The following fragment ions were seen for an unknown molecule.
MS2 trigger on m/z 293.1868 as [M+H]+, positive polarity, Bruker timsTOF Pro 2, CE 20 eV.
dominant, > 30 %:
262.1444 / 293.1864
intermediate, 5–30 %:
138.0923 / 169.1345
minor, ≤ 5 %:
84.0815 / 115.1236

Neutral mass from [M+H]+: 293.1868 - 1.0073 = 292.1795 Da.
At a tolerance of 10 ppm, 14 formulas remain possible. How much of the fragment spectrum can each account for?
C9H24N8OS +0.5 ppm, 100%
C13H25FN2O4 -1.1 ppm, 89%
C16H24N2O3 +2.8 ppm, 100%
C10H25N6O2P +6.4 ppm, 100%
C9H21FN8O2 +8.1 ppm, 100%
Result: C16H24N2O3 (+2.8 ppm, RDBE 6). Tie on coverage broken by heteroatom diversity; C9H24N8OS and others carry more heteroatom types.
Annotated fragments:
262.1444 C15H20NO3+, loss of methylamine (CH5N)
169.1345 C9H17N2O+, loss of C7H8O2
138.0923 C8H12NO+, loss of C8H13NO2
Portions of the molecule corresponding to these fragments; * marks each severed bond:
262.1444 *CC1CCCN1C(=O)CCOc1ccccc1OC
169.1345 *CCC(=O)N1CCCC1CNC
138.0923 *CCC(=O)N1CCCC1C*
Best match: CNCC1CCCN1C(=O)CCOc1ccccc1OC [C16H24N2O3]
Stereochemical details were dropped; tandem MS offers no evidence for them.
